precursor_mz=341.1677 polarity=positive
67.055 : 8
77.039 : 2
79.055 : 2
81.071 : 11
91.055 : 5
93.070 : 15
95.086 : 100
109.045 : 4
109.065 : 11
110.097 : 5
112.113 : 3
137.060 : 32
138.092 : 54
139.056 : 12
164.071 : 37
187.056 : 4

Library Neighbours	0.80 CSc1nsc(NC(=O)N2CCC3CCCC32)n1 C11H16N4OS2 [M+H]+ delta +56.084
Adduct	[M+H]+
Candidate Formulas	C17H22F2N2O3 (+1.7 ppm), C15H24F4N2S (+2.3 ppm), C11H23F2N6O2P (+4.7 ppm); 45 CHNOPSFCl formulas within 10 ppm
Formula	C17H22F2N2O3
Smiles	COc1ccc(OC(F)F)c(CNC(=O)N2CCC3CCCC32)c1
Instrument	Bruker timsTOF Pro 2
Collision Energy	40 eV
Ccs	177.9
